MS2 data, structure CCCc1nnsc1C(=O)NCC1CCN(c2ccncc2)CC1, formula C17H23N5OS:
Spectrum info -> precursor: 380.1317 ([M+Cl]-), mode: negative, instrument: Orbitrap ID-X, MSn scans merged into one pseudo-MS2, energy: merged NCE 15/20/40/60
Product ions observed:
mass;Int.;ion
69.9882;0.471;
99.0272;1.000;
344.1547;0.250;C17H22N5OS-
380.1323;0.030;
